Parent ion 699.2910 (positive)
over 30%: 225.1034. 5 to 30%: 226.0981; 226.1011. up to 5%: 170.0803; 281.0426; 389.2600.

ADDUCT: [2M+H]+
NEUTRAL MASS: 349.1402
FORMULA: C18H18F3N3O
PRECURSOR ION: C36H37F6N6O2+
SMILES: Cc1ccccc1-n1nc(C(=O)N2CCC2C(F)(F)F)c2c1CCC2
INSTRUMENT: Bruker timsTOF Pro 2
COLLISION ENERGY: 60 eV
CCS: 242.2
